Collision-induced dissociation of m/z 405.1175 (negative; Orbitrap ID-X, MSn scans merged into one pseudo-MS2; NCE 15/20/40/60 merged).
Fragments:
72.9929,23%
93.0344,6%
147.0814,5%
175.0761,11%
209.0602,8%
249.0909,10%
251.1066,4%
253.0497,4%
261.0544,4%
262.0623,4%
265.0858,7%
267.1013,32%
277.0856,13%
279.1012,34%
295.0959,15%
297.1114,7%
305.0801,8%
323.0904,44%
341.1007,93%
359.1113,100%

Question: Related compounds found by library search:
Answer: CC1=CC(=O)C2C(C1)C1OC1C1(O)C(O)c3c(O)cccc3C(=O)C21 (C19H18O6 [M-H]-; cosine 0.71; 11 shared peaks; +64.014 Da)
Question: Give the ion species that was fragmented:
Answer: [M+HCOO]-
Question: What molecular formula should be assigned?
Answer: C19H20O7
Question: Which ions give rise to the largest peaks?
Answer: 359.1113 C19H19O7-; 341.1007 C19H17O6-; 323.0904 C19H15O5-; 295.0959 C18H15O4-; 279.1012 C18H15O3-; 277.0856 C18H13O3-; 267.1013 C17H15O3-; 175.0761 C11H11O2-
Question: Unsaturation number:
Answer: 10
Question: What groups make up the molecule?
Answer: ketone; phenol; alcohol; benzene ring; epoxide
Question: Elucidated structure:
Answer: CC1CC(=O)C2C(O)(C1)CC(O)C13OC21C(=O)c1cccc(O)c1C3O
